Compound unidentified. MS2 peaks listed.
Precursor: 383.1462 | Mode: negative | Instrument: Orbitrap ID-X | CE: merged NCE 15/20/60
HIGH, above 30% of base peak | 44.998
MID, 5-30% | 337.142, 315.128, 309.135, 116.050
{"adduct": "[M+HCOO]-", "neutral_losses": "CH2O2 (formic acid from the adduct) to 337.142", "formula": "C17H18N6O2", "groups": "amide, benzene ring, pyrazole", "smiles": "c1cccc(-n2cc(C(=O)Nc3cnn(CC4CCCO4)c3)nn2)c1"}
